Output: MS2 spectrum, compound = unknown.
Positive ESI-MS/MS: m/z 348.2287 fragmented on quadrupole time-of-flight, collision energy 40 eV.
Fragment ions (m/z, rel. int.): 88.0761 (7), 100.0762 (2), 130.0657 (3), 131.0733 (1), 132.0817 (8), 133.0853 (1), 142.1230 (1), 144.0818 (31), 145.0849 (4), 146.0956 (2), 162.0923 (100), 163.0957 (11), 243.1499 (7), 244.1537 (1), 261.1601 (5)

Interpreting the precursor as [M+H]+ gives M = 348.2287 - 1.0073, i.e. 347.2214 Da.
19 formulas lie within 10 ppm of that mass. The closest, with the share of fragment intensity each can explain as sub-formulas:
C19H29N3O3 +1.5 ppm, 98%
C9H27F2N9O3 +2.7 ppm, 32%
C17H26FN7 -5.6 ppm, 27%
C12H26FN9O2 +6.0 ppm, 16%
C15H25N9O +9.3 ppm, 92%
C19H29N3O3 accounts for the largest share of fragment intensity and is selected (+1.5 ppm, RDBE 7).
Peak-by-peak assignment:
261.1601 C15H21N2O2+, loss of morpholine (C4H9NO)
243.1499 C15H19N2O+, loss of C4H11NO2
162.0923 C10H12NO+, loss of C9H18N2O2
144.0818 C10H10N+, loss of C9H20N2O3
132.0817 C9H10N+, loss of C10H20N2O3
88.0761 C4H10NO+, loss of C15H20N2O2
Fragment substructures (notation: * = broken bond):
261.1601 *C(C)(C)CNC(=O)CN1CC(O)Cc2ccccc21
243.1499 *C1Cc2ccccc2N(CC(=O)NCC(*)(C)C)C1
162.0923 *CN1CC(O)Cc2ccccc21
144.0818 *CN1CC(*)Cc2ccccc21
The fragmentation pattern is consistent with C1(O)Cc2ccccc2N(CC(=O)NCC(C)(C)N2CCOCC2)C1, formula C19H29N3O3.
